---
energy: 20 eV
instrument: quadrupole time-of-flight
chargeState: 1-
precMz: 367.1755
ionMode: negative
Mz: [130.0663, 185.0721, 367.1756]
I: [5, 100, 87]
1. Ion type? [M-H]-
2. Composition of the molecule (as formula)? C18H23F3N4O
3. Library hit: N-[2-(1H-indol-2-yl)ethyl]-3-methyl-4-(2,2,2-trifluoroethyl)piperazine-1-carboxamide
4. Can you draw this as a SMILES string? CC1CN(C(=O)NCCc2cc3ccccc3[nH]2)CCN1CC(F)(F)F
